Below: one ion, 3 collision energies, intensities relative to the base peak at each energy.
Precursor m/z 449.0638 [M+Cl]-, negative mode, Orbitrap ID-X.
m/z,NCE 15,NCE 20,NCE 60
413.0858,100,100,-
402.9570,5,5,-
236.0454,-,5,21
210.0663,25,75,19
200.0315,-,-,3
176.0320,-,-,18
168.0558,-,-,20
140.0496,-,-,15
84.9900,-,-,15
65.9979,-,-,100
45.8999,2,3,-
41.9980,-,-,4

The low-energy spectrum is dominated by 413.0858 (C20H12F3N4O3-), the high-energy spectrum by 65.9979 (C3NO-).
Which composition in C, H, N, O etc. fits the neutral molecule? C20H13F3N4O3
Structure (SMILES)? O=C(Cc1nnc(-c2ccc3ncccc3c2)o1)Nc1ccc(OC(F)(F)F)cc1
